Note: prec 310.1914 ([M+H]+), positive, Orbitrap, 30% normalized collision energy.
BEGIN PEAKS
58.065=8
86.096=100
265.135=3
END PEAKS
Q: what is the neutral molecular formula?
C19H23N3O
Can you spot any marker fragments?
58.065 = dimethyliminium
Please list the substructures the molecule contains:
tertiary amine; benzene ring; pyrazole
In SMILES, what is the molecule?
CN(C)CCCOc1nn(Cc2ccccc2)c2ccccc12
Structure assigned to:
Benzydamine
